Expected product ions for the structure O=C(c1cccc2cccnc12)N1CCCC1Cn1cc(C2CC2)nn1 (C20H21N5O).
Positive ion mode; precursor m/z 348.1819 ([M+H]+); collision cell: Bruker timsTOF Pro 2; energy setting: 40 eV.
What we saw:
156.045;100 <C10H6NO+>
239.119;73 <C15H15N2O+>
128.050;11 <C9H6N+>
Collision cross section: 180.5
